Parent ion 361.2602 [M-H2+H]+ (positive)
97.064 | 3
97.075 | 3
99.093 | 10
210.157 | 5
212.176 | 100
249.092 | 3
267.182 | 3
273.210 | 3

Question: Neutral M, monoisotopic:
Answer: 362.2682
Question: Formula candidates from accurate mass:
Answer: C20H34N4O2 (+1.1 ppm), C20H42OS2 (+2.4 ppm), C15H35ClN8 (+3.5 ppm), C16H30N10 (+8.5 ppm), C20H39FO2S (+8.5 ppm); 14 CHNOPSFCl formulas within 10 ppm
Question: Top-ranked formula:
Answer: C20H34N4O2
Question: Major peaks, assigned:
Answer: 267.182 C13H23N4O2+, 212.176 C11H22N3O+, 99.093 C5H11N2+, 97.075 C5H9N2+, 97.064 C6H9O+
Question: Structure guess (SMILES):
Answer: O=C(CN1CCN(C(=O)NCCC2=CCCCC2)CC1)N1CCCCC1
Question: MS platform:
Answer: Bruker timsTOF Pro 2
Question: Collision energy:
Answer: 20 eV
Question: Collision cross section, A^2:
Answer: 202.3
